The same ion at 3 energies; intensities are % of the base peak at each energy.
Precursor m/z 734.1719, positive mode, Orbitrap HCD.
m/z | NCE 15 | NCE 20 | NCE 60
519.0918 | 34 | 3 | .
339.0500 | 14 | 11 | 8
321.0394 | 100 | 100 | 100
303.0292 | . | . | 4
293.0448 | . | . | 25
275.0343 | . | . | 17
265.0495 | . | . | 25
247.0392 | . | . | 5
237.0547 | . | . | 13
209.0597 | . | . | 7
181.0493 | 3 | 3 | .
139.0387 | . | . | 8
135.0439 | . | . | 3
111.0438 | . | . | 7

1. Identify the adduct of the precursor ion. [M+NH4]+
2. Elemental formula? C36H28O16
3. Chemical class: Phenylpropanoids and polyketides / 2-arylbenzofuran flavonoids
4. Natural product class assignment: Shikimates and Phenylpropanoids; Lignans; Neolignans
5. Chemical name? Schizotenuin A
6. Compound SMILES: O=C(C=Cc1cc(O)c2oc(-c3ccc(O)c(O)c3)c(C(=O)OC(Cc3ccc(O)c(O)c3)C(=O)O)c2c1)OC(Cc1ccc(O)c(O)c1)C(=O)O
